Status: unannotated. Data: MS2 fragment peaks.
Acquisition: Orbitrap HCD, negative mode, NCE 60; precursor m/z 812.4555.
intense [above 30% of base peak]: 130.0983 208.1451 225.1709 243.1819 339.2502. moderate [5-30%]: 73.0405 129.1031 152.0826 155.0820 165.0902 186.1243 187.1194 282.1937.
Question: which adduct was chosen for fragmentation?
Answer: [M+Cl]-
Question: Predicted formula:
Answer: C36H63N11O8
Question: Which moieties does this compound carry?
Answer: amide; primary amine; guanidine; furan
Question: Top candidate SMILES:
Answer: CCC(C)C(NC(=O)C(CC(C)C)NC(=O)c1ccco1)C(=O)NCC(=O)NC(CCCN=C(N)N)C(=O)NC(CC(C)C)C(=O)NC(CCCN)C(N)=O
Question: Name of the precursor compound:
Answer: 2-furoyl-LIGRLO-amide
